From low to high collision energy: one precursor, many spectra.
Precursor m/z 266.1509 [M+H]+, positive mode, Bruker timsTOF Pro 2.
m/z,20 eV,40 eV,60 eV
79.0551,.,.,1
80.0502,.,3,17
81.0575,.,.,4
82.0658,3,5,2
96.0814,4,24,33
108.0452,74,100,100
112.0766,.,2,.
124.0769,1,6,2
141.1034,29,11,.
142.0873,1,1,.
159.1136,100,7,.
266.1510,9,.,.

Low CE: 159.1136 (C7H15N2O2+) most intense. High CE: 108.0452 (C6H6NO+) most intense.
1. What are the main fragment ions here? 159.1136 C7H15N2O2+, 141.1034 C7H13N2O+, 108.0452 C6H6NO+, 96.0814 C6H10N+, 80.0502 C5H6N+
2. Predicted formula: C13H19N3O3
3. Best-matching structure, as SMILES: Cc1[nH]ccc1C(=O)N1CCCC(O)(CC(N)=O)C1
